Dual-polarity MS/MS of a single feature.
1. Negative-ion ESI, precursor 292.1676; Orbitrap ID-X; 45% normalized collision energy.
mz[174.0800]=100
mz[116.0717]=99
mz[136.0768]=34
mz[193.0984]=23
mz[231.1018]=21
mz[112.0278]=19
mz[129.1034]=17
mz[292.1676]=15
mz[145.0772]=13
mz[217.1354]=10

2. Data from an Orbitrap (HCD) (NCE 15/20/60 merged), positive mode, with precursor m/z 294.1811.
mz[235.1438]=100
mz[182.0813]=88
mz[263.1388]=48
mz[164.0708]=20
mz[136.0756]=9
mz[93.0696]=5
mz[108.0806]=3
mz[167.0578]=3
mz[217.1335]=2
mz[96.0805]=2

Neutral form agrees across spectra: 293.1749 from 292.1676 as [M-H]-; 293.1738 from 294.1811 as [M+H]+.
Which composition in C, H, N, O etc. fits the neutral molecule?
C15H23N3O3
Annotated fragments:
from the [M+H]+ precursor, 263.1388 C14H19N2O3+; 235.1438 C13H19N2O2+; 164.0708 C9H10NO2+; 136.0756 C8H10NO+
Annotation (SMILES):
CNC(=O)C(NC(=O)c1ccc(C(C)C)[nH]c1=O)C(C)C
